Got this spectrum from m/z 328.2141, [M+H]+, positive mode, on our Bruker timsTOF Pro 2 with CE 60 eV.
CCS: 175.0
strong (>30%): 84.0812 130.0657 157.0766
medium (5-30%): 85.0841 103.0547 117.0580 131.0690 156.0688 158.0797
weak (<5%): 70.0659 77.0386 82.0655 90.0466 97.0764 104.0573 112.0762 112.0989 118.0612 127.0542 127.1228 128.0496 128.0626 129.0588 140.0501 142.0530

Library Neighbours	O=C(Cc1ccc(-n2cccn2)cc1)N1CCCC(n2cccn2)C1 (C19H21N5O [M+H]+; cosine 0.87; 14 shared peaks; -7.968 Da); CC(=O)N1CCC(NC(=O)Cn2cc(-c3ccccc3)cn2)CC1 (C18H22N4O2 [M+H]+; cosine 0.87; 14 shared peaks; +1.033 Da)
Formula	C18H25N5O
Precursor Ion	C18H26N5O+
Diagnostic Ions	84.0812 = tetrahydropyridinium (piperidine type), 77.0386 = phenyl
Smiles	CN(C)C1CCCN(C(=O)NCc2ccccc2-n2cccn2)C1
